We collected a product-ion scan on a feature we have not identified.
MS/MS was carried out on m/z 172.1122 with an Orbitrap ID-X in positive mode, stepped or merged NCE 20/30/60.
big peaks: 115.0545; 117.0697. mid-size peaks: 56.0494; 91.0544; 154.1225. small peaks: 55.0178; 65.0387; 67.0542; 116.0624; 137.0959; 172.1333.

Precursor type [M+H]+; M(neutral) = 172.1122 - 1.0073 = 171.1049 Da.
Just C12H13N matches inside 5 ppm; mass error +0.7 ppm, RDBE 7.
Candidate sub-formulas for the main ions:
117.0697 C9H9+, loss of C3H5N
115.0545 C9H7+, loss of C3H7N
91.0544 C7H7+, loss of C5H7N; benzyl/tropylium
56.0494 C3H6N+, loss of C9H8
The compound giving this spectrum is rasagiline, C12H13N, SMILES C#CCNC1CCc2ccccc21.
Compound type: Benzenoids / Indanes
